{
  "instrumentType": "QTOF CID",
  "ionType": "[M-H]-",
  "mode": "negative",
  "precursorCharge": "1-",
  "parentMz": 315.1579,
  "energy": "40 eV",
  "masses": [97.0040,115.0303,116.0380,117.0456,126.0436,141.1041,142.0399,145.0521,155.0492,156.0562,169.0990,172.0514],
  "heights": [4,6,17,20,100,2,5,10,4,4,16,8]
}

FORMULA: C15H20N6O2
SMILES: CCNC(=O)C(NC(=O)c1cncc(-n2ccnn2)c1)C(C)C
